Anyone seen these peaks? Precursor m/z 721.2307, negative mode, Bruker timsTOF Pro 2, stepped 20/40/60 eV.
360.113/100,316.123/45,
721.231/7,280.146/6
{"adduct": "[2M-H]-", "formula": "C18H20ClN3O3", "precursor_ion": "C36H39Cl2N6O6-", "rdbe": "10", "smiles": "Cn1cc(C(=O)Nc2ccc(Cl)c(C(=O)O)c2)c(C2CCCCC2)n1"}
